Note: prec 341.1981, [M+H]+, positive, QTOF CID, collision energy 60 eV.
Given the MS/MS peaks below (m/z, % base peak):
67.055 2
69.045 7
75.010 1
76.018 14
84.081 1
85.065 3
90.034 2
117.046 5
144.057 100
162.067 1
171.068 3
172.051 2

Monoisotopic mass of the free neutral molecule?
340.1899
Calculated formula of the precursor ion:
C19H25N4O2+
What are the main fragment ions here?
144.057 C8H6N3+, 76.018 C5H2N+, 69.045 C3H5N2+
Calculated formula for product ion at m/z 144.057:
C8H6N3+
Which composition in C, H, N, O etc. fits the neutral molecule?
C19H24N4O2
Please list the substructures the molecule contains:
amide; pyridine; pyrazole
SMILES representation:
O=C(c1cc(-n2cccn2)ccn1)N(CC1CCCO1)C1CCCC1
